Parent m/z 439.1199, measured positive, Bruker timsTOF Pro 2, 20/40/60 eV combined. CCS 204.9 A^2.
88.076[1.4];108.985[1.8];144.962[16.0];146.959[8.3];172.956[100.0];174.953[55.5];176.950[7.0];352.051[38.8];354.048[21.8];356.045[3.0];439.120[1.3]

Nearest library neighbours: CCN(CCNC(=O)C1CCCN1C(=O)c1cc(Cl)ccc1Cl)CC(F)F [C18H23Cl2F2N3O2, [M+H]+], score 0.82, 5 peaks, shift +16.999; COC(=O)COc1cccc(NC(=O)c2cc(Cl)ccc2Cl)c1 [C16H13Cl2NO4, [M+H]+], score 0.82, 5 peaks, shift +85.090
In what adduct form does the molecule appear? [M+H]+
Chemical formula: C21H24Cl2N2O4
Note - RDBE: 10
Elucidated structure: COc1ccc(C(CNC(=O)c2cccc(Cl)c2Cl)N2CCOCC2)cc1OC
Identity: 2,3-dichloro-N-[2-(3,4-dimethoxyphenyl)-2-(morpholin-4-yl)ethyl]benzamide
